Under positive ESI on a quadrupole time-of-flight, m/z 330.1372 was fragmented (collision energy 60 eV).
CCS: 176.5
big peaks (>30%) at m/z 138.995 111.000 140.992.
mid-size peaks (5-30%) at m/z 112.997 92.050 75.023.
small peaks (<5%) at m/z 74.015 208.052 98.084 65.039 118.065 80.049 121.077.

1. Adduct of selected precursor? [M+H]+
2. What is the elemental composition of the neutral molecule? C18H20ClN3O
3. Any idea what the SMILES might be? C1CCN(C(=O)c2ccc(Cl)cc2)CCN1Cc1ccccn1
